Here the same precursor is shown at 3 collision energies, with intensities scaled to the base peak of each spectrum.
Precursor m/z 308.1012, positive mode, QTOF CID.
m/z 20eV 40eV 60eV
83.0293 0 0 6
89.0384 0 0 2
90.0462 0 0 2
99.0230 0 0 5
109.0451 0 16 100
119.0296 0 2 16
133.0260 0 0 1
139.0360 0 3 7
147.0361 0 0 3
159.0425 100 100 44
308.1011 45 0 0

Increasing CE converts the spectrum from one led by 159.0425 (C8H6F3+) to one led by 109.0451 (C7H6F+).
{"adduct": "[M+H]+", "fragments": "159.0425 C8H6F3+; 119.0296 C8H4F+; 109.0451 C7H6F+", "formula": "C15H12F3N3O", "smiles": "Cc1nn(Cc2ccc(C(F)(F)F)cc2)c(=O)c(C#N)c1C"}
